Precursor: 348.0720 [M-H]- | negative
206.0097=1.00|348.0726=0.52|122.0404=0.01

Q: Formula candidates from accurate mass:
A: C10H22ClFN3O3PS (+0.2 ppm), C14H17F2NO5S (-0.8 ppm), C13H15N7OS2 (+3.8 ppm), C15H16ClN5OS (+8.2 ppm); 100 CHNOPSFCl formulas within 10 ppm
Q: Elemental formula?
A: C14H17F2NO5S
Q: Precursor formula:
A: C14H16F2NO5S-
Q: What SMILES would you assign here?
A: O=C(O)C1(CNS(=O)(=O)c2ccc(C(F)F)cc2)CCOCC1
Q: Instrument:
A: Bruker timsTOF Pro 2
Q: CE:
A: 20 eV
Q: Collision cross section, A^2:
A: 185.4
